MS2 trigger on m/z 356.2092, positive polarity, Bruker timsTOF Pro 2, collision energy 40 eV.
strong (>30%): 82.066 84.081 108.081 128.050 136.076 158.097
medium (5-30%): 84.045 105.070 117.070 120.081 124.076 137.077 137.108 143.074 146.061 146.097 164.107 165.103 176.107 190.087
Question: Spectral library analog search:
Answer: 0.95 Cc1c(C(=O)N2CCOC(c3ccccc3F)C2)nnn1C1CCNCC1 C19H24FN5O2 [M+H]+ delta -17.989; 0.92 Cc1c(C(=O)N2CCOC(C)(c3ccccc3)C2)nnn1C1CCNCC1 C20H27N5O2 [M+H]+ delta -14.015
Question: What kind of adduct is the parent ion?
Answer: [M+H]+
Question: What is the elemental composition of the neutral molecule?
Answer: C19H25N5O2
Question: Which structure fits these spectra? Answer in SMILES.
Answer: Cc1c(C(=O)N2CCOC(c3ccccc3)C2)nnn1C1CCNCC1
